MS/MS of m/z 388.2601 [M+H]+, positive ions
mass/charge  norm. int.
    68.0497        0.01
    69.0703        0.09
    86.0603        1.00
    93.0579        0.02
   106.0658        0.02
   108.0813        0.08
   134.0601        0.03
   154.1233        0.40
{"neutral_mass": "387.2522", "candidate_formulas": "C22H33N3O3 (+1.6 ppm), C12H34FN9O2S (-3.1 ppm), C18H29N9O (+8.6 ppm), C27H33NO (-8.8 ppm), C19H35ClFN5 (-9.5 ppm); 31 CHNOPSFCl formulas within 10 ppm", "formula": "C22H33N3O3", "smiles": "Cc1ccc(NC(=O)C2COCCN2CC2CCC2)cc1C(=O)N(C)C(C)C", "instrument": "Bruker timsTOF Pro 2", "collision_energy": "60 eV", "ccs": "198.3"}
